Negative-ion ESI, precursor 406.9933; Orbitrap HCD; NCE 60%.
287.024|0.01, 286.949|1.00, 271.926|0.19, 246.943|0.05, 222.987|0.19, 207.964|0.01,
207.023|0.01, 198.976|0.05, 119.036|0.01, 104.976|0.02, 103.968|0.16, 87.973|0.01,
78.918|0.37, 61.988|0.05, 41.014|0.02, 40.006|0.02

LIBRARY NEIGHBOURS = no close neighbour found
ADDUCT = [M-H]-
NEUTRAL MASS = 408.0004
FORMULA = C14H13BrN6O2S
FRAGMENTS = 246.943 C8H8BrO2S-; 78.918 Br-
SMILES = CCc1cc(S(=O)(=O)Nc2ncnn2-c2ncccn2)ccc1Br
